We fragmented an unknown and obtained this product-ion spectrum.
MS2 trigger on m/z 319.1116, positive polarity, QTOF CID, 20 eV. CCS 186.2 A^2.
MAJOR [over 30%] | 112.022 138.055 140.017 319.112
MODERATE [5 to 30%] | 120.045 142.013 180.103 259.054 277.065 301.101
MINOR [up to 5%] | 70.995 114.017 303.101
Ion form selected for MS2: [M+H]+
Annotated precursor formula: C16H19N2O3S+
Can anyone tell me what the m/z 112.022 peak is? C5H6NS+
What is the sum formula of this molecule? C16H18N2O3S
Canonical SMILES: Cc1nc(CC(=O)Nc2ccc(C(=O)OC(C)C)cc2)cs1
